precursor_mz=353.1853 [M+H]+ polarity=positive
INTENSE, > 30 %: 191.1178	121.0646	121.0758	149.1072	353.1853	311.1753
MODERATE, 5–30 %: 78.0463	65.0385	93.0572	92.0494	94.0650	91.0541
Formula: C21H24N2O3
Precursor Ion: C21H25N2O3+
Fragments: 191.1178 C11H15N2O+, 121.0758 C7H9N2+, 121.0646 C8H9O+
Diagnostic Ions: 121.0646 = methoxybenzyl, 91.0541 = benzyl/tropylium
Smiles: COc1ccc(CCC(=O)Nc2ccc3c(c2)N(C(C)=O)CCC3)cc1
Instrument: Orbitrap ID-X, MSn scans merged into one pseudo-MS2
Collision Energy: merged NCE 20/30/40/60
